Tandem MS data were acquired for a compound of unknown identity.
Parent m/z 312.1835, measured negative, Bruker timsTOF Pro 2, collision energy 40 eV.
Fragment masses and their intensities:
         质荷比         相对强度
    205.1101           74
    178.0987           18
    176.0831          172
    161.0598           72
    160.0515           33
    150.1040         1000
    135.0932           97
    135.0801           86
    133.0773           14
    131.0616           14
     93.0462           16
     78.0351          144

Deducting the [M-H]- adduct from the precursor gives 312.1835 + 1.0073 = 313.1908 Da.
Got 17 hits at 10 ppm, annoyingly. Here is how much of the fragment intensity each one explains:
C17H23N5O +1.6 ppm, 100%
C14H24FN5O2 -2.0 ppm, 98%
C14H27N5OS -9.1 ppm, 98%
Top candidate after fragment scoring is C17H23N5O at +1.6 ppm with RDBE 9.
Fragment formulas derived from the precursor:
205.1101 C10H13N4O-, loss of C7H9N
176.0831 C9H10N3O-, loss of C8H12N2
161.0598 C8H7N3O-, loss of C9H15N2
160.0515 C8H6N3O-, loss of C9H16N2
150.1040 C8H12N3-, loss of C9H10N2O
135.0932 C8H11N2-, loss of C9H11N3O
78.0351 C5H4N-, loss of C12H18N4O
Product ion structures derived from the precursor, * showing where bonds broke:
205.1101 *N(C)C(=O)Nc1cnc(C(C)(C)C)nc1
150.1040 *Nc1cnc(C(C)(C)C)nc1
78.0351 *c1cccnc1
Note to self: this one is CC(c1cccnc1)N(C)C(=O)Nc1cnc(C(C)(C)C)nc1, C17H23N5O.
